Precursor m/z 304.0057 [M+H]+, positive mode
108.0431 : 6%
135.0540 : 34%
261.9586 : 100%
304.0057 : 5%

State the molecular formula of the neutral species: C8H10IN5
2D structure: CC(C)n1nc(I)c2c(N)ncnc21
Instrument: Orbitrap ID-X
Which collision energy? NCE 45%
